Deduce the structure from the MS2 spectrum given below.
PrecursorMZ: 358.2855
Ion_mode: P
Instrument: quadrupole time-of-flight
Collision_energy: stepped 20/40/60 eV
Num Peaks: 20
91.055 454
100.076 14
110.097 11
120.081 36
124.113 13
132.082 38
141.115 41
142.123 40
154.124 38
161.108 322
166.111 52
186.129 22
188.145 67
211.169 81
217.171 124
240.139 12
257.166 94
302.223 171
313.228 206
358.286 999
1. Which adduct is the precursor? [M+H]+
2. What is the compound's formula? C22H35N3O
3. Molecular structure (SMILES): C1CCC(CNC2CN(Cc3ccccc3)C(C)(C)C2)(C(=O)N(C)C)C1
